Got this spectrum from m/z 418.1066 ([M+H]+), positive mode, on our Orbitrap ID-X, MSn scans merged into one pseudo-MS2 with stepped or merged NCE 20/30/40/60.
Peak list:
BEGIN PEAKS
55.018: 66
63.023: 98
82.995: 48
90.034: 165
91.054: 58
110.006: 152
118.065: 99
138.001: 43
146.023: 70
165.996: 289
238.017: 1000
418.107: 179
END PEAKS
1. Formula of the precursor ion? C19H20N3O6S+
2. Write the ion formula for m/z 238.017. C10H8NO4S+
3. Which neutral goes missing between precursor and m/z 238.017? C9H12N2O2
4. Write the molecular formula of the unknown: C19H19N3O6S
5. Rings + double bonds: 12
6. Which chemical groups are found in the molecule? amide, lactam, sulfonamide, benzene ring, piperazine, furan
7. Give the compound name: 2-(3-{[4-(2-furoyl)-1-piperazinyl]carbonyl}phenyl)-3-isothiazolidinone 1,1-dioxide
8. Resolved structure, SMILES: O=C(c1cccc(N2C(=O)CCS2(=O)=O)c1)N1CCN(C(=O)c2ccco2)CC1
